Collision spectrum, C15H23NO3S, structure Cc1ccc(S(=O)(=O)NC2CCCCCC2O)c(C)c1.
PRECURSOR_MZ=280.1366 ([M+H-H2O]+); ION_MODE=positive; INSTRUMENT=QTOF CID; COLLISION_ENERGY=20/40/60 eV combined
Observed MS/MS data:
- S, above 30% of base peak: 105.070 [C8H9+] 169.032 [C8H9O2S+]
- M, 5-30%: 77.039 [C6H5+] 79.055 [C6H7+] 95.086 [C7H11+] 103.055 [C8H7+] 198.059 [C9H12NO2S+] 280.138 [C15H22NO2S+]
- W, below 5%: 110.097 [C7H12N+]
CCS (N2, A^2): 168.3
